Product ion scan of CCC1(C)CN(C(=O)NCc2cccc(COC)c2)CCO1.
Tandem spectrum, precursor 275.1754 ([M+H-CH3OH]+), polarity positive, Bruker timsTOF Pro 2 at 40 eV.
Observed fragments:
70.029 33
77.039 17
79.055 17
87.081 14
91.055 37
99.069 17
103.054 14
105.071 100
115.055 42
117.071 28
128.108 58
146.061 61
CCS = 164.9
